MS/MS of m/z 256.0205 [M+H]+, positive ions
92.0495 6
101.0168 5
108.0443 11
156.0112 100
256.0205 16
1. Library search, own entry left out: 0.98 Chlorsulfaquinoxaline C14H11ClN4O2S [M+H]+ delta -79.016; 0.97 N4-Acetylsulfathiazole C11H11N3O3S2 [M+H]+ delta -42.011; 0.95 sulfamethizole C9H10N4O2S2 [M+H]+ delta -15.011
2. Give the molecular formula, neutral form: C9H9N3O2S2
3. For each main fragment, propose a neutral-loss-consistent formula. 156.0112 C6H6NO2S+; 101.0168 C3H5N2S+; 92.0495 C6H6N+
4. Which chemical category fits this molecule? Benzenesulfonamides
5. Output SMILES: c1cc(S(=O)(=O)Nc2nccs2)ccc1N
6. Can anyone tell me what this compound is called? sulfathiazole
7. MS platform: Orbitrap ID-X
8. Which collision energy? NCE 20
